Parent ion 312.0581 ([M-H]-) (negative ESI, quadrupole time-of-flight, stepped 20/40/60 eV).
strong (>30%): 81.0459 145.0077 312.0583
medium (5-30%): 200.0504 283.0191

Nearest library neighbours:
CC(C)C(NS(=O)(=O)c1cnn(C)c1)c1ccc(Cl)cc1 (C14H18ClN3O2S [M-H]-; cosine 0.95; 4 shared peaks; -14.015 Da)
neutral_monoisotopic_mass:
313.0652
So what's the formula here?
C13H16ClN3O2S
Key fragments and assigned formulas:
283.0191 C11H10ClN3O2S-; 200.0504 C7H10N3O2S-; 145.0077 C4H5N2O2S-; 81.0459 C4H5N2-
Double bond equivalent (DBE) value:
7
Translate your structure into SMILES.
CCC(NS(=O)(=O)c1cnn(C)c1)c1cccc(Cl)c1
